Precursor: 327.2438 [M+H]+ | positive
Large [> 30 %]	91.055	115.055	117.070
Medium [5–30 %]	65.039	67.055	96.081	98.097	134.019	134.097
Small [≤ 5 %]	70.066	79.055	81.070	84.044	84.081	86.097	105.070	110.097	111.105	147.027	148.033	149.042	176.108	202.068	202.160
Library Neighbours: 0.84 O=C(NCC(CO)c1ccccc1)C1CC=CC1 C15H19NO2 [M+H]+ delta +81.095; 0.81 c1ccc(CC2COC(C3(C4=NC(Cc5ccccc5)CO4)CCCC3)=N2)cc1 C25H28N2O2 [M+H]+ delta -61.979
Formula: C21H30N2O
Smiles: O=C(CC1C=CCC1)NC(Cc1ccccc1)CN1CCCCC1
Instrument: Bruker timsTOF Pro 2
Collision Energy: 60 eV
Ccs: 183.3
